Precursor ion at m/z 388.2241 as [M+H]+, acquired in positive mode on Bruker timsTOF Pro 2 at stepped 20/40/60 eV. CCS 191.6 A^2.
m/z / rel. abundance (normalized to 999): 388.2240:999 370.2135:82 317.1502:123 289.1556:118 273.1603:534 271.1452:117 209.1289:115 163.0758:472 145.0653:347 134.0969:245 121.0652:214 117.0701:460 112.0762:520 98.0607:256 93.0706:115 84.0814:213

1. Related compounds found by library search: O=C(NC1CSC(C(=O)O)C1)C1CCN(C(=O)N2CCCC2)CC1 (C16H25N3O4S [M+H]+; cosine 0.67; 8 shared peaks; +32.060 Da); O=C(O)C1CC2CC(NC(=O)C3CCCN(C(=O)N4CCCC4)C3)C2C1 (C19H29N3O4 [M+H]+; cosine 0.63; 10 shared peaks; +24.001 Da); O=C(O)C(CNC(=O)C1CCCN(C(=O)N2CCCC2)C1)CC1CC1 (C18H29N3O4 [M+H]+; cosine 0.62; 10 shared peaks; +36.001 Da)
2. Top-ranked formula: C21H29N3O4
3. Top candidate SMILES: Cc1ccc(C(CNC(=O)C2CCN(C(=O)N3CCCC3)CC2)C(=O)O)cc1
